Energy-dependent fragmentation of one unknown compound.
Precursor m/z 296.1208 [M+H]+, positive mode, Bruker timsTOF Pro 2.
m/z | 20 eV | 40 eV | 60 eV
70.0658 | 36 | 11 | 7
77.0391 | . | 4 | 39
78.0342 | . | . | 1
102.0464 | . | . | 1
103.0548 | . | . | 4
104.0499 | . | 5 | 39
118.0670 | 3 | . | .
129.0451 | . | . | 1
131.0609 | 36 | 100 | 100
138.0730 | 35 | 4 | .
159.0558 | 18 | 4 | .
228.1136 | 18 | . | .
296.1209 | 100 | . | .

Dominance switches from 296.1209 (C14H16F2N3O2+) to 131.0609 (C8H7N2+) across the collision energy range.
{"fragments": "228.1136 C13H14N3O+; 159.0558 C9H7N2O+; 138.0730 C5H10F2NO+; 131.0609 C8H7N2+; 77.0391 C6H5+; 70.0658 C4H8N+", "formula": "C14H15F2N3O2", "smiles": "O=C(Cc1n[nH]c2ccccc12)N1CCC(OC(F)F)C1"}
